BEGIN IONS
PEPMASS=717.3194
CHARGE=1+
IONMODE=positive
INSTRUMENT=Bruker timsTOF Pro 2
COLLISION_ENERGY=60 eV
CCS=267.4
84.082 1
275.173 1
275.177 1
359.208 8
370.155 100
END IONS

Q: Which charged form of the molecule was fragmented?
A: [2M+Na]+
Q: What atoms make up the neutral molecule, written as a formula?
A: C18H22FN3O3
Q: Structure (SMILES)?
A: COCC1CC(OC)CN1C(=O)c1cnn(-c2ccc(F)cc2)c1C
